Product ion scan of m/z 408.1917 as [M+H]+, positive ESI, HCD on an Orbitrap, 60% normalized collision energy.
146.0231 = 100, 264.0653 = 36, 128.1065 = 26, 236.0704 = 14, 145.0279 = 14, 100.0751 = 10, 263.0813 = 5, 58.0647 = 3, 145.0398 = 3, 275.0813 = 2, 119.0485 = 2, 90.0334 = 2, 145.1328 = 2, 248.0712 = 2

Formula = C23H25N3O4
Name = N-(2-{[3-(morpholin-4-yl)propyl]carbamoyl}phenyl)-1-benzofuran-2-carboxamide
Smiles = O=C(Nc1ccccc1C(=O)NCCCN1CCOCC1)c1cc2ccccc2o1
